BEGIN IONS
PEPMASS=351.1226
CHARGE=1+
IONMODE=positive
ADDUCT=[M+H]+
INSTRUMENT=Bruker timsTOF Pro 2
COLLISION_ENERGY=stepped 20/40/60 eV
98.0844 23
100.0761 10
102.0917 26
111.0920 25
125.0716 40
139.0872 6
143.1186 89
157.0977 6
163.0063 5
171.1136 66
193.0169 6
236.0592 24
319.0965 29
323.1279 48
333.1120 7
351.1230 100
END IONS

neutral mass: 350.1146
precursor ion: C16H20ClN4O3+
fragments: 323.1279 C15H20ClN4O2+, 319.0965 C15H16ClN4O2+, 236.0592 C11H11ClN3O+, 171.1136 C8H15N2O2+, 143.1186 C7H15N2O+, 125.0716 C6H9N2O+, 111.0920 C6H11N2+, 102.0917 C5H12NO+
neutral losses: CO (carbon monoxide) to 323.1279, CH4O (methanol) to 319.0965
formula: C16H19ClN4O3
rdbe: 9
groups: lactam, methoxy, tertiary amine, benzene ring, piperazine, pyrimidine, aryl chloride
smiles: COCCN1CCN(Cc2nc3ccc(Cl)cc3c(=O)[nH]2)CC1=O
